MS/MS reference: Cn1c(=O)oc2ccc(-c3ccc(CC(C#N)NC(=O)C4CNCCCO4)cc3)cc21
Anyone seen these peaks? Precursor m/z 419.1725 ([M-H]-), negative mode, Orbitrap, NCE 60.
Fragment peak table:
265.0973(100) [C16H13N2O2-] 237.1027(25) [C15H13N2O-] 250.0739(14) 249.0657(7) 132.0326(7) [C7H4N2O-] 265.1302(4)
